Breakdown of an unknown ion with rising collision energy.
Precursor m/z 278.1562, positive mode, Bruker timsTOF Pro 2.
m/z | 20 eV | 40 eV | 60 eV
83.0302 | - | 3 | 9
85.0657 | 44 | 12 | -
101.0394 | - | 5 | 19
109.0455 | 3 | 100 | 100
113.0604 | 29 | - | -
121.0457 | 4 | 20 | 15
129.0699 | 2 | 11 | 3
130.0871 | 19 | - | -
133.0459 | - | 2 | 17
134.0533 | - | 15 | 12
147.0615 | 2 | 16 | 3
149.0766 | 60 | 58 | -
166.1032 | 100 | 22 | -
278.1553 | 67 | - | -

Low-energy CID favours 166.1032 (C10H13FN+), whereas high-energy CID favours 109.0455 (C7H6F+).
{"adduct": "[M+H]+", "fragments": "166.1032 C10H13FN+; 149.0766 C10H10F+; 147.0615 C10H8F+; 134.0533 C9H7F+; 133.0459 C9H6F+; 130.0871 C6H12NO2+; 129.0699 C10H9+; 121.0457 C8H6F+", "formula": "C16H20FNO2", "smiles": "O=C(NCC1(c2cccc(F)c2)CC1)C1CCOCC1"}
